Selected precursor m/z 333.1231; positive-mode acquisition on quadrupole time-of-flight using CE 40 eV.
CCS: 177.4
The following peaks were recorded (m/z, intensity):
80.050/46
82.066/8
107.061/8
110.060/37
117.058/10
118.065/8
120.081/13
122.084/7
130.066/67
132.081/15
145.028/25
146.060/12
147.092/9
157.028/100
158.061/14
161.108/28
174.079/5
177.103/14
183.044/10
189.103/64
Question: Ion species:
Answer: [M+H]+
Question: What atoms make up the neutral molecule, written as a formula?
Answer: C15H17ClN6O
Question: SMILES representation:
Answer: c1cnccc1C1C(CNc2ncnc(N)c2Cl)CC(=O)N1C
